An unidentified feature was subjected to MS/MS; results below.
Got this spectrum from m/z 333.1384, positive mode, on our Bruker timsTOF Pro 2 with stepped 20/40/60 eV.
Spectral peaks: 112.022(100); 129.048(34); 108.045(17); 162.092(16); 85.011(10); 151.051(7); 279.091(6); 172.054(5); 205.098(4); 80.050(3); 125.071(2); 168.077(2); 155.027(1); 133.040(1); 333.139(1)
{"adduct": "[M+H]+", "formula": "C16H20N4O2S", "smiles": "CC(NC(=O)NCc1ccc(OCC2CC2)nc1)c1cscn1"}
